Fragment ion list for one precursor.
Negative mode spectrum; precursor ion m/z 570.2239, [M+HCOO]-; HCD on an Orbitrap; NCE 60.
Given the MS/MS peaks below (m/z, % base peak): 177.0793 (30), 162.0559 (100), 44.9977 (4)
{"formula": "C31H31N3O5", "groups": "amide; lactam; methoxy; aniline nitrogen; benzene ring; furan", "smiles": "COc1ccc(C2Nc3ccccc3C(=O)N2Cc2ccco2)cc1COc1c(C)cc(NC(C)=O)cc1C"}
